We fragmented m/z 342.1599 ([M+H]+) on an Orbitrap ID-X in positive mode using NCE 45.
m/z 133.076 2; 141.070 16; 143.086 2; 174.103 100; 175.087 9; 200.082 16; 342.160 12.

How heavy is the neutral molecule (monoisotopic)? 341.1528
Which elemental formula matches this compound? C22H19N3O
Fragmentation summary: 200.082 C11H10N3O+, 174.103 C10H12N3+, 141.070 C11H9+
Which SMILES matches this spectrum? Cc1nc2ccc(NC(=O)Cc3cccc4ccccc34)cc2nc1C
